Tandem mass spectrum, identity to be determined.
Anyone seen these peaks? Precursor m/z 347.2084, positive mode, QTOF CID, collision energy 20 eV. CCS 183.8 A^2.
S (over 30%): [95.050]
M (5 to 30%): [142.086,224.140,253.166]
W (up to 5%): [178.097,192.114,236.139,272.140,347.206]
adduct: [M+H]+
neutral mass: 346.2005
precursor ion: C18H27N4O3+
formula: C18H26N4O3
rdbe: 8
smiles: COCCN1C(=O)CC(CNCc2occc2C)C1c1cnn(C)c1
